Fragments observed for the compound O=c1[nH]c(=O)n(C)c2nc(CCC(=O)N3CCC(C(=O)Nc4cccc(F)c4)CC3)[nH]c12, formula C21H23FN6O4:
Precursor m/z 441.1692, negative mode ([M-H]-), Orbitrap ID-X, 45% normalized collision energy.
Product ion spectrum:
219.0526 : 100 = C9H7N4O3-, 221.1098 : 41 = C12H14FN2O-, 191.0574 : 16 = C8H7N4O2-, 304.1425 : 11, 261.1363 : 10, 110.0409 : 9 = C6H5FN-, 176.0465 : 7 = C8H6N3O2-, 330.1221 : 3 = C15H16N5O4-
